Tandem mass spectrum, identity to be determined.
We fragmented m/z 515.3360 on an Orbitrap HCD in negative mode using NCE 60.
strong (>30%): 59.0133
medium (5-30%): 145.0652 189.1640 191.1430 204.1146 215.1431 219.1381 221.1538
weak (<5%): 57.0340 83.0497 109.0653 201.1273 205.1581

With [M-H]- as the ion type, we get M = 515.3360 + 1.0073 = 516.3433.
Note: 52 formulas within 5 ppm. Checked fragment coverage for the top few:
C24H45FN6O5 -0.5 ppm, 100%
C29H47F3O4 +1.2 ppm, 100%
C27H44N6O4 +1.7 ppm, 100%
C32H46F2O3 +3.4 ppm, 100%
C31H48O6 -3.5 ppm, 100%
Candidate C31H48O6 preferred (-3.5 ppm, RDBE 8); candidates such as C29H47F3O4 achieve the same coverage only with more heteroatom kinds.
Sub-formulas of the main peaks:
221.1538 C14H21O2-, loss of C17H26O4
219.1381 C14H19O2-, loss of C17H28O4
204.1146 C13H16O2-, loss of C18H31O4
189.1640 C14H21-, loss of C17H26O6
59.0133 C2H3O2-, loss of C29H44O4; acetate or sugar cross-ring ion
The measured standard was fusidic acid (C31H48O6), SMILES CC(=O)OC1CC2(C)C(CC(O)C3C4(C)CCC(O)C(C)C4CCC32C)C1=C(CCC=C(C)C)C(=O)O.
Biosynthetic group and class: Terpenoids / Triterpenoids / Fusidane triterpenoids
